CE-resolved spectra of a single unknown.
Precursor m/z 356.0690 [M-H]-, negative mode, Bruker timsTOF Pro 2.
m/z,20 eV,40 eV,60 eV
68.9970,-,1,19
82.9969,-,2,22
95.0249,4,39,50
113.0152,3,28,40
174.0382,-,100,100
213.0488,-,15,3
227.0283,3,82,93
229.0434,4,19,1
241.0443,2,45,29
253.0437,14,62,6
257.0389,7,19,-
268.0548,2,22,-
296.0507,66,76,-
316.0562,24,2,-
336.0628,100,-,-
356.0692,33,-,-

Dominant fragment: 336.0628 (C15H12F2N3O2S-) at low energy, 174.0382 (C10H8NS-) at high energy.
What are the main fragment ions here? 336.0628 C15H12F2N3O2S-, 316.0562 C15H11FN3O2S-, 296.0507 C15H10N3O2S-, 268.0548 C14H10N3OS-, 257.0389 C13H9N2O2S-, 241.0443 C13H9N2OS-, 229.0434 C12H9N2OS-, 227.0283 C12H7N2OS-
Formula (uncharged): C15H14F3N3O2S
Any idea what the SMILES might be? Cc1nc(-c2cccs2)ccc1C(=O)NCC(=O)NCC(F)(F)F
